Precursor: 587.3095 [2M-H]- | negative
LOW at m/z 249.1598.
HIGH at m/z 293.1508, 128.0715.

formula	C15H22N2O4
fragments	293.1508 C15H21N2O4-; 128.0715 C6H10NO2-
smiles	CCc1noc(CC)c1CC(=O)N1CCC(C)(C(=O)O)C1
name	1-[2-(3,5-diethyl-1,2-oxazol-4-yl)acetyl]-3-methylpyrrolidine-3-carboxylic acid
instrument	Bruker timsTOF Pro 2
collision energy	stepped 20/40/60 eV
ccs	240.3
